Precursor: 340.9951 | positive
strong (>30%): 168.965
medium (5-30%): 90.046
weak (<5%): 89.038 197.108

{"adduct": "[M+H]+", "formula": "C13H13BrN2O2S", "precursor_ion": "C13H14BrN2O2S+", "fragments": "168.965 C7H6Br+, 90.046 C7H6+", "rdbe": "8", "smiles": "S(=O)(=O)(Cc1ccc(Br)cc1)Nc1ccc(C)cn1", "instrument": "Orbitrap ID-X", "collision_energy": "NCE 60%"}
